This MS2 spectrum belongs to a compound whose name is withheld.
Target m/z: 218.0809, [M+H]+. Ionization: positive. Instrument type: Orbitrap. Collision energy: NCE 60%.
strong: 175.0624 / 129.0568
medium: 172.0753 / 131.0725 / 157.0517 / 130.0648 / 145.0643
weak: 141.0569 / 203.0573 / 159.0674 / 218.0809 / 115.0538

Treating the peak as [M+H]+ leaves a neutral of 218.0809 - 1.0073 = 217.0736 Da.
Candidates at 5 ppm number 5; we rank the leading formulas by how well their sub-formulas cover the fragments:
C12H11NO3 -1.2 ppm, 100%
C6H12N5O2P +3.5 ppm, 89%
C7H12ClN5O +2.7 ppm, 47%
C10H13F2NS -0.2 ppm, 10%
Formula C12H11NO3 matches the most product ion signal (-1.2 ppm, 8 rings plus double bonds).
Top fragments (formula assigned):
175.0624 C10H9NO2+, loss of C2H3O
172.0753 C11H10NO+, loss of formic acid (or H2O + CO) (CH2O2)
157.0517 C10H7NO+, loss of C2H5O2
141.0569 C10H7N+, loss of C2H5O3
131.0725 C9H9N+, loss of C3H3O3
130.0648 C9H8N+, loss of C3H4O3
129.0568 C9H7N+, loss of C3H5O3
Give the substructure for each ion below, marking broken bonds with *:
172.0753 *c1cc2ccc(OC)cc2nc1C
141.0569 *c1ccc2cc(*)c(C)nc2c1
Structure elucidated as COc1ccc2cc(C(=O)O)c(C)nc2c1; its formula is C12H11NO3.
